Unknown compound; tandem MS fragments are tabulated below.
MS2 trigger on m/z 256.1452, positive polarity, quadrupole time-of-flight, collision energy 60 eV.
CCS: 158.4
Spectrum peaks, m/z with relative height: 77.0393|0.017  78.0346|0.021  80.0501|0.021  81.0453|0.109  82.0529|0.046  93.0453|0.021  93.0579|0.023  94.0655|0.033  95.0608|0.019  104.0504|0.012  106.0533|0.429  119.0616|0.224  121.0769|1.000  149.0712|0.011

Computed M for [M+H]+: 256.1452 - 1.0073 = 255.1379
Formula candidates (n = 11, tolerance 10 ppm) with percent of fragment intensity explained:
C12H18FN3O2 -1.5 ppm, 100%
C15H17N3O +3.0 ppm, 100%
C13H22NO2P -3.5 ppm, 97%
C8H14FN9 +9.0 ppm, 100%
C15H17N3O or C8H14FN9? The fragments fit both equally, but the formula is C15H17N3O (+3.0 ppm, RDBE 9).
Candidate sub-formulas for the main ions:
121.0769 C7H9N2+, loss of C8H9NO
119.0616 C7H7N2+, loss of C8H11NO
106.0533 C6H6N2+, loss of C9H12NO
94.0655 C6H8N+, loss of C9H10N2O
82.0529 C4H6N2+, loss of C11H12NO
81.0453 C4H5N2+, loss of C11H13NO
Identified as CN(C(=O)C1CCn2ccnc2C1)c1ccccc1 (molecular formula C15H17N3O).
